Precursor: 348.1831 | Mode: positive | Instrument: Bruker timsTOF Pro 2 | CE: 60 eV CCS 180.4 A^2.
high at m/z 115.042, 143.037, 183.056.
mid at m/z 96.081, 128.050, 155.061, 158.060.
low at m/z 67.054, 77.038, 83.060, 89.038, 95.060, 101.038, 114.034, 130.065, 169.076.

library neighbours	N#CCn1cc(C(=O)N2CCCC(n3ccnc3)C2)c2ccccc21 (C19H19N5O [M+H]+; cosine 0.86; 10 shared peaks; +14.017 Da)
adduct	[M+H]+
candidate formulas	C18H26N3O2P (-1.3 ppm), C20H21N5O (+3.5 ppm), C12H25N7O3S (+5.4 ppm); 37 CHNOPSFCl formulas within 10 ppm
formula	C20H21N5O
smiles	Cc1cnn(C2CCCN(C(=O)c3cc4ccccc4n3CC#N)C2)c1
